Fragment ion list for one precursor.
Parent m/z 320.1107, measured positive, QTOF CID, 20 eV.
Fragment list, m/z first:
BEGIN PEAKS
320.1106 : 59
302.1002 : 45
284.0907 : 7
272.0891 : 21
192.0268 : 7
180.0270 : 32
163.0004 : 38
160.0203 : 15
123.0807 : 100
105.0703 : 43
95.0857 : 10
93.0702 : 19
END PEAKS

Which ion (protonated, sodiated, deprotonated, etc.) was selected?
[M+H]+
What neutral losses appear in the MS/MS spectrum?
H2O (water) to 302.1002
Which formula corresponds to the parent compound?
C14H16F3NO4
Proposed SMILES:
O=C(NC1CC(O)C12CCOCC2)c1ccoc1C(F)(F)F
